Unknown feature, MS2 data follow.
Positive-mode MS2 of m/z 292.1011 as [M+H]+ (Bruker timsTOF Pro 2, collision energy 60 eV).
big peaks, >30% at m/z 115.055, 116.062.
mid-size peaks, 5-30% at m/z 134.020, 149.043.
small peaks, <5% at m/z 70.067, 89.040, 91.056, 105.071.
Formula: C15H17NO3S
Smiles: O=C(O)C1CCCN1C(=O)C1SCCc2ccccc21
